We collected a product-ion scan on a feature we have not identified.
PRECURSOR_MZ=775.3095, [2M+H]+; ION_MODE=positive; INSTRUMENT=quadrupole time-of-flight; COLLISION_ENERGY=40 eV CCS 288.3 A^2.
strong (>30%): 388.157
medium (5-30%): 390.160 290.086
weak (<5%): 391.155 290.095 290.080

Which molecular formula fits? C21H25NO4S
Structure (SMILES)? O=S(=O)(Cc1ccc(C(=O)NC2CCC(O)CC2)cc1)c1ccc(C)cc1
